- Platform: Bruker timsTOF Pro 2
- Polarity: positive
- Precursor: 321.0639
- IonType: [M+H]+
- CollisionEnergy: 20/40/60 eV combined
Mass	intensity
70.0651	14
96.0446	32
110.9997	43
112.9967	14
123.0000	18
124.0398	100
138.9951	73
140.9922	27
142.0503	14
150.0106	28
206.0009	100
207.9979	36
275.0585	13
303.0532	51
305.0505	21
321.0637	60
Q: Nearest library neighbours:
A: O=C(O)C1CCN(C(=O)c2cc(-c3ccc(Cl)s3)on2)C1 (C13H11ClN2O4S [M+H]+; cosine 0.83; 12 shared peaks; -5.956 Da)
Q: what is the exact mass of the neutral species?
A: 320.0564
Q: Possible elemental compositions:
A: C15H13ClN2O4 (+0.7 ppm), C12H14ClFN2O5 (-2.8 ppm), C18H12ClF3 (-4.2 ppm), C11H6F2N8O2 (-4.9 ppm), C16H16O3S2 (+7.9 ppm); 87 CHNOPSFCl formulas within 10 ppm
Q: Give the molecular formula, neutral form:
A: C15H13ClN2O4
Q: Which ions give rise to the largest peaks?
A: 303.0532 C15H12ClN2O3+, 206.0009 C10H5ClNO2+, 124.0398 C6H6NO2+, 110.9997 C6H4Cl+, 96.0446 C5H6NO+
Q: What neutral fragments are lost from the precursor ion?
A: H2O (water) to 303.0532
Q: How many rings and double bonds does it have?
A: 10
Q: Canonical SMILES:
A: O=C(c1cc(-c2cccc(Cl)c2)on1)N1CCC(C(=O)O)C1
Q: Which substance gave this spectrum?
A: 1-[5-(3-chlorophenyl)-1,2-oxazole-3-carbonyl]pyrrolidine-3-carboxylic acid
